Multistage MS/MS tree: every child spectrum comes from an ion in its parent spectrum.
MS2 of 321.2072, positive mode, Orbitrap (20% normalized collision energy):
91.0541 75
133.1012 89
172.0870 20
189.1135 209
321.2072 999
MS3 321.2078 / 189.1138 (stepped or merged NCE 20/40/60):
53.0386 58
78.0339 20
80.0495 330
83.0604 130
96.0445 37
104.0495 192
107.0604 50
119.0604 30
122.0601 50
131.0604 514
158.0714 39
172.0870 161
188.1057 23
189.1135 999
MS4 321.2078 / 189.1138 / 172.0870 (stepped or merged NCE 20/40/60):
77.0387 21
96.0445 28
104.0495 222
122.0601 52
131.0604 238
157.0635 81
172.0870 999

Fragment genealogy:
C20H25N4+, minus C10H12 gives C10H13N4+, minus H3N gives C10H10N3+
Adduct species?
[M+H]+
What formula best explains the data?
C20H24N4
Identify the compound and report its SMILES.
Cc1nccn1-c1ncccc1CNC(c1ccccc1)C(C)C
